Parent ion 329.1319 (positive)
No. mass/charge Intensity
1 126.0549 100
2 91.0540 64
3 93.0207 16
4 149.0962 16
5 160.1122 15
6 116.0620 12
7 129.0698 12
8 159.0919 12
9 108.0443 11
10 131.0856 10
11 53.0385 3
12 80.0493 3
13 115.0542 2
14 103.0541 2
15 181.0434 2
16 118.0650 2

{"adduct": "[M+H]+", "formula": "C18H20N2O2S", "diagnostic_ions": "91.0540 = benzyl/tropylium", "rdbe": "10", "name": "Liranaftate", "smiles": "COc1cccc(N(C)C(=S)Oc2ccc3c(c2)CCCC3)n1", "instrument": "Orbitrap ID-X", "collision_energy": "60% (normalized)"}
